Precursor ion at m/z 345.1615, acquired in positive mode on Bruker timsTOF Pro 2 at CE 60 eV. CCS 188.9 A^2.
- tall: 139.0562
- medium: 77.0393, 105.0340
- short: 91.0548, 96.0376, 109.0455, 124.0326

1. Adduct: [M+H]+
2. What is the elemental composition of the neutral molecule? C19H21FN2O3
3. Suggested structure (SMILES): C(=O)(c1ccc(NCc2ccc(OC)c(F)c2)cc1)N1CCOCC1
